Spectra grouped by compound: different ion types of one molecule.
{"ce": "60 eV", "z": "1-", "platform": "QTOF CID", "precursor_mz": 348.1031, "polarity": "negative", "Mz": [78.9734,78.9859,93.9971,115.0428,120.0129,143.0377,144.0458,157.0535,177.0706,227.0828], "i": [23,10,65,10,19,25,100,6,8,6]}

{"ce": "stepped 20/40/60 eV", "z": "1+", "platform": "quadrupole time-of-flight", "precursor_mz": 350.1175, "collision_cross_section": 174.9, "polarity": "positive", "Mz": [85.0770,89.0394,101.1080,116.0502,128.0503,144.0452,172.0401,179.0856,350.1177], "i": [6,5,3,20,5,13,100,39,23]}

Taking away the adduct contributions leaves 349.1104 from 348.1031 as [M-H]-; 349.1102 from 350.1175 as [M+H]+.
FORMULA	C16H19N3O4S
FRAGMENTS	from the [M+H]+ precursor, 172.0401 C10H6NO2+, 144.0452 C9H6NO+, 128.0503 C9H6N+, 116.0502 C8H6N+, 101.1080 C5H13N2+
SMILES	CC1CN(C(=O)c2c[nH]c3ccccc3c2=O)CCN1S(C)(=O)=O
NAME	3-[(3S)-4-methanesulfonyl-3-methylpiperazine-1-carbonyl]-1,4-dihydroquinolin-4-one
